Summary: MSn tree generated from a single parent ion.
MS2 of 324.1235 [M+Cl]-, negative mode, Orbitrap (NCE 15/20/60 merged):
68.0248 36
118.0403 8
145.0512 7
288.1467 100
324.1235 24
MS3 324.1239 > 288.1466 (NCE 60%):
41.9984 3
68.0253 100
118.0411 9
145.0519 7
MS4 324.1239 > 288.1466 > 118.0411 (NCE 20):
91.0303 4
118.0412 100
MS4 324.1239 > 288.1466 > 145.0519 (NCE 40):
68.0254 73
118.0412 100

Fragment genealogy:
C14H19ClN5O2- -(ClH)-> C14H18N5O2- -(C7H13NO2)-> C7H5N4-
1. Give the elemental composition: C14H19N5O2
2. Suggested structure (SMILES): c1cc(-n2cncn2)ncc1C(=O)NC(C)(C)C(C)(C)O
